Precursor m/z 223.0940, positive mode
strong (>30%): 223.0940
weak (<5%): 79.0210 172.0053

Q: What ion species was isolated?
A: [M+Na]+
Q: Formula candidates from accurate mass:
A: C10H16O4 (-0.4 ppm)
Q: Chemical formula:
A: C10H16O4
Q: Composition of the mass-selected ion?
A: C10H16NaO4+
Q: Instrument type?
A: Orbitrap ID-X
Q: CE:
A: 20% (normalized)
